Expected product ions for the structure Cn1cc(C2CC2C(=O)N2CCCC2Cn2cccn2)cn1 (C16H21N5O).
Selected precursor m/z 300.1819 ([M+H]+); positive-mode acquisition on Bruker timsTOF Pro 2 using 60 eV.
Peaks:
m/z | I | ion
:-: | :-: | :-:
94.0654 | 100 | C6H8N+
121.0763 | 91 | C7H9N2+
80.0496 | 91 | C5H6N+
105.0450 | 69 | C6H5N2+
84.0810 | 48 | C5H10N+
106.0530 | 32 | C6H6N2+
93.0575 | 30 | C6H7N+
93.0448 | 28 | C5H5N2+
